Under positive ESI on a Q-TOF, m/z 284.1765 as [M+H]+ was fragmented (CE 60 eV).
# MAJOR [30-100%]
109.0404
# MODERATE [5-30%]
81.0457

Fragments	109.0404 C5H5N2O+, 81.0457 C4H5N2+
Formula	C17H21N3O
Smiles	CCC1(CC)CN(C(=O)c2cn(C)cn2)c2ccccc21
